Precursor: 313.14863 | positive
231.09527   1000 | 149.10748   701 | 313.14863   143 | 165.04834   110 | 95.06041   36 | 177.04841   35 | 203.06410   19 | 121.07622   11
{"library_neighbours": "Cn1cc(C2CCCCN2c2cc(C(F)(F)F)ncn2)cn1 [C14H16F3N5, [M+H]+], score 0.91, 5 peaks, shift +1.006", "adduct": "[M+H]+", "formula": "C17H20N4S", "precursor_ion": "C17H21N4S+", "fragments": "231.09527 C13H15N2S+; 165.04834 C8H9N2S+; 149.10748 C9H13N2+", "smiles": "Cc1cccc2sc(N3CCCCC3c3cnn(C)c3)nc12", "instrument": "Orbitrap ID-X", "collision_energy": "NCE 30%"}
